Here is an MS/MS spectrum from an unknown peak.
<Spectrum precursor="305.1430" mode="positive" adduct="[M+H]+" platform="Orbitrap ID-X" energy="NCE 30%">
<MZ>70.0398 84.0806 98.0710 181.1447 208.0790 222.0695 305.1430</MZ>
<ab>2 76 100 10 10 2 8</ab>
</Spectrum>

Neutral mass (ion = [M+H]+): 305.1430 - 1.0073 = 304.1357 Da.
5 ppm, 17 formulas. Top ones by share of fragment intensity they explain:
C15H20N4OS -0.2 ppm, 100%
C12H18F2N4O3 +3.4 ppm, 95%
C12H21FN4O2S -4.0 ppm, 99%
Tied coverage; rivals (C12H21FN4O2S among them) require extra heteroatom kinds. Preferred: C15H20N4OS, -0.2 ppm, RDBE 8.
Taking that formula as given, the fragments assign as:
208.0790 C11H14NOS+, loss of C4H7N3
181.1447 C9H17N4+, loss of C6H4OS
98.0710 C4H8N3+, loss of C11H13NOS
84.0806 C5H10N+, loss of C10H11N3OS; tetrahydropyridinium (piperidine type)
Cleaved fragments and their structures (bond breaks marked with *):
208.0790 *C1CCCCN1C(=O)Cc1ccsc1
181.1447 *N1CCCCC1c1nncn1CC
98.0710 *c1nncn1CC
84.0806 *C1CCCCN1*
Everything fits 1-[2-(4-ETHYL-4H-1,2,4-TRIAZOL-3-YL)PIPERIDIN-1-YL]-2-(THIOPHEN-3-YL)ETHAN-1-ONE, C15H20N4OS, SMILES c1cc(CC(=O)N2CCCCC2c2nncn2CC)cs1.
